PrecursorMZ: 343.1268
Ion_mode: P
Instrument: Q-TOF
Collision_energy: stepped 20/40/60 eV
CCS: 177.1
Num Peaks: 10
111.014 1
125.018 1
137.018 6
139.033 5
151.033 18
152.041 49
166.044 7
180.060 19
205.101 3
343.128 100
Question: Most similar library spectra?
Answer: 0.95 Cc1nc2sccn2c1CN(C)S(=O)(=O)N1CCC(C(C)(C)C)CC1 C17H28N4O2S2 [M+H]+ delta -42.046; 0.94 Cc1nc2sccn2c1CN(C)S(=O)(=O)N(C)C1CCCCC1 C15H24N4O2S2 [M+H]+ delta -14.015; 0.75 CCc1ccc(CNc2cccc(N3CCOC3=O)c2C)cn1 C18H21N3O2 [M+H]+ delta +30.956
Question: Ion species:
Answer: [M+H]+
Question: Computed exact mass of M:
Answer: 342.1184
Question: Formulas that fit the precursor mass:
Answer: C14H22N4O2S2 (+3.2 ppm), C14H22F3O4P (-3.7 ppm), C15H23N2O3PS (+8.3 ppm); 77 CHNOPSFCl formulas within 10 ppm
Question: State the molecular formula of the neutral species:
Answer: C14H22N4O2S2
Question: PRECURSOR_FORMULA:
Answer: C14H23N4O2S2+
Question: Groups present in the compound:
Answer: sulfonamide; piperidine; imidazole; thiazole
Question: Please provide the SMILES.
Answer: Cc1nc2sccn2c1CN(C)S(=O)(=O)N1CCCC(C)C1
Question: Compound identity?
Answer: N,3-dimethyl-N-({6-methylimidazo[2,1-b][1,3]thiazol-5-yl}methyl)piperidine-1-sulfonamide
